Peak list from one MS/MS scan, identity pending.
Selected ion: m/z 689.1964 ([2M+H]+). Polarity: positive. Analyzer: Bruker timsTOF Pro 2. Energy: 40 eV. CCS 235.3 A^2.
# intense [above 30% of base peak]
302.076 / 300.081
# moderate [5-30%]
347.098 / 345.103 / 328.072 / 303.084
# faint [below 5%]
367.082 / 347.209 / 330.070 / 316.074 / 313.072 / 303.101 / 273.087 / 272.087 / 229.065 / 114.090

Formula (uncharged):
C15H18ClFN2O4
Identity:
1-[2-(3-chloro-4-fluorophenoxy)acetyl]-2-(methoxymethyl)pyrrolidine-2-carboxamide
Any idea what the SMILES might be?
COCC1(C(N)=O)CCCN1C(=O)COc1ccc(F)c(Cl)c1
